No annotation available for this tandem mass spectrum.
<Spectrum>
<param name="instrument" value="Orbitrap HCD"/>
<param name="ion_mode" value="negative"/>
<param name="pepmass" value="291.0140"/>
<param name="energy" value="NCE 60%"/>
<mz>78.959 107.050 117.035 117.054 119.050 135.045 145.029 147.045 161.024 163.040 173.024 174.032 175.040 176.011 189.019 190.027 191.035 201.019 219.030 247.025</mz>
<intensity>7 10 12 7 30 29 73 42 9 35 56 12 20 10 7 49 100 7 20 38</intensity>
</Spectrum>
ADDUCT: [M-H]-
FORMULA: C13H8O8
CLASS: Phenylpropanoids and polyketides > Isocoumarins and derivatives
GROUPS: carboxylic acid; ketone; phenol; benzene ring
NAME: (1S)-7,8,9-trihydroxy-3,5-dioxo-1,2-dihydrocyclopenta[c]isochromene-1-carboxylic acid
SMILES: c12oc(=O)c3cc(O)c(O)c(O)c3c1C(C(=O)O)CC2=O
REPORTED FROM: Punica granatum, Phyllanthus niruri, Phyllanthus virgatus and 4 more
